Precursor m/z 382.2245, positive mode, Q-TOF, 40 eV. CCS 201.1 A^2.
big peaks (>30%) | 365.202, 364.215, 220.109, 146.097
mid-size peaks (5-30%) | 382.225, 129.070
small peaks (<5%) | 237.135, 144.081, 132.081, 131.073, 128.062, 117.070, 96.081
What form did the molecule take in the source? [M+H]+
From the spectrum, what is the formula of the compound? C21H27N5O2
Annotation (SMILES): C1CNC(CNC(=O)c2cc3n(n2)CC2(CCNCC2)OC3)c2ccccc21
